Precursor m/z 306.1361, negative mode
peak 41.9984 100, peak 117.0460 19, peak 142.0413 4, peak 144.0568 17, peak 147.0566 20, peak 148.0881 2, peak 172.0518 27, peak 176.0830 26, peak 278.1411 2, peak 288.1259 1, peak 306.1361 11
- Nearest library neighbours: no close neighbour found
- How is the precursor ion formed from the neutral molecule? [M-H]-
- Composition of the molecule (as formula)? C17H17N5O
- Any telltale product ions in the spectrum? 41.9984 = cyanate
- Output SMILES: Cc1cc(C(=O)NCc2nc3ccccc3[nH]2)nc(C2CC2)n1
- Instrument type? Orbitrap ID-X
- Energy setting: NCE 45%
